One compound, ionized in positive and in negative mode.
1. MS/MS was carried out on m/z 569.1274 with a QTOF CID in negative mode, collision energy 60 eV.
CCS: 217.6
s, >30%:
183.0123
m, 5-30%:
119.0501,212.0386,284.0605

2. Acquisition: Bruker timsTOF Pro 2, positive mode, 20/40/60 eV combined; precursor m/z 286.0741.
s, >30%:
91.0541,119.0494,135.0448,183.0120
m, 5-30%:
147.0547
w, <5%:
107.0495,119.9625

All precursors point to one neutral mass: 285.0673 from 569.1274 as [2M-H]-, 285.0668 from 286.0741 as [M+H]+.
Question: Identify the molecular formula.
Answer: C12H15NO5S
Question: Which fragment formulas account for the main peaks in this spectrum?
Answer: from the [M+H]+ precursor, 183.0120 C8H7O3S+, 119.0494 C8H7O+, 91.0541 C7H7+
Question: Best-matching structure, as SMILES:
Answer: CC(C(=O)O)N(C)S(=O)(=O)c1ccc2c(c1)CCO2
Question: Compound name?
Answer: 2-(N-methyl-2,3-dihydro-1-benzofuran-5-sulfonamido)propanoic acid
